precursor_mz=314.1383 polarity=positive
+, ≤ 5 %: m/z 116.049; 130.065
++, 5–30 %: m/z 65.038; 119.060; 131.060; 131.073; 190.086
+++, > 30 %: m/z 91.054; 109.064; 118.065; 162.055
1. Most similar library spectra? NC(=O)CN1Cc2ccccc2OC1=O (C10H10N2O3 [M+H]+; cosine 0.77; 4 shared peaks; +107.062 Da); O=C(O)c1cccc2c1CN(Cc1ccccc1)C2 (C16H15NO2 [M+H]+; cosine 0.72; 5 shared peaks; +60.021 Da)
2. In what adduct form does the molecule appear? [M+H]+
3. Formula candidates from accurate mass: C18H19NO4 (-1.2 ppm), C19H20FNS (+3.1 ppm), C12H28NO2PS2 (+3.6 ppm); 21 CHNOPSFCl formulas within 5 ppm
4. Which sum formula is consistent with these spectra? C18H19NO4
5. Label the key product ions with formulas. 190.086 C11H12NO2+; 162.055 C9H8NO2+; 131.073 C9H9N+; 118.065 C8H8N+; 116.049 C8H6N+; 109.064 C7H9O+; 91.054 C7H7+; 65.038 C5H5+
6. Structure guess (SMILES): COc1ccccc1OCCCn1c(=O)oc2ccc(C)cc21
7. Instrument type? Orbitrap ID-X
8. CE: 60% (normalized)
